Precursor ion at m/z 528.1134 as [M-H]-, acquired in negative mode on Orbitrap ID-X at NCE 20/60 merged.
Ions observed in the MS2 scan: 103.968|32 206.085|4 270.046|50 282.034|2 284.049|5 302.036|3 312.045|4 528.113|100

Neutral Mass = 529.1227
Precursor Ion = C29H23ClN3O3S-
Fragments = 312.045 C15H10N3O3S-; 103.968 CN2O2S-
Formula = C29H24ClN3O3S
Rdbe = 19
Groups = amide, nitrile, sulfonamide, benzene ring, aryl chloride
Smiles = Cc1ccc(CN(Cc2ccc(-c3ccccc3S(=O)(=O)NC#N)cc2)C(=O)c2ccccc2Cl)cc1
